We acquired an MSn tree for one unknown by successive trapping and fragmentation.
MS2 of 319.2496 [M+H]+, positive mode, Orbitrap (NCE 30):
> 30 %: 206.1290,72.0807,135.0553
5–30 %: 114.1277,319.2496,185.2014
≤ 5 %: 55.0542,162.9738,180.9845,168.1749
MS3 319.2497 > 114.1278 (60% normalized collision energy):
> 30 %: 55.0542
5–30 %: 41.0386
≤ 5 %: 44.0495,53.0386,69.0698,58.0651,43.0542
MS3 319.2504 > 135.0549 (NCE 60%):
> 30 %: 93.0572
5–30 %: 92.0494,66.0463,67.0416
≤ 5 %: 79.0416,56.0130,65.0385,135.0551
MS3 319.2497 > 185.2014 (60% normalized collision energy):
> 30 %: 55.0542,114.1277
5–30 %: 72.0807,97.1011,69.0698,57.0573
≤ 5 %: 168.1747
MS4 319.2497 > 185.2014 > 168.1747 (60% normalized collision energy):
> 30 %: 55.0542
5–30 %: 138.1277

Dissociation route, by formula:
C18H31N4O+ -(C11H15N3O)-> C7H16N+
C18H31N4O+ -(C11H24N2)-> C7H7N2O+
C18H31N4O+ -(C7H6N2O)-> C11H25N2+ -(H3N)-> C11H22N+
FORMULA	C18H30N4O
SMILES	CC1CC(C)CN(C(C)(C)CNC(=O)NCc2cccnc2)C1
